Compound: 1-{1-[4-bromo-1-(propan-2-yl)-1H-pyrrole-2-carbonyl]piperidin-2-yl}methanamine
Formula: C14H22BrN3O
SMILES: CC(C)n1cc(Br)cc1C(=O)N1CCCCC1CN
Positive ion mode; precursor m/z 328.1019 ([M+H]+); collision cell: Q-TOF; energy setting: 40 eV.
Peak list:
strong (>30%): 171.940 [C5H3BrNO+] 213.987 [C8H9BrNO+]
medium (5-30%): 98.097 [C6H12N+] 141.103 [C7H13N2O+] 143.945 [C4H3BrN+] 311.076 [C14H20BrN2O+]
weak (<5%): 269.030 [C11H14BrN2O+]
Collision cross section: 175.8
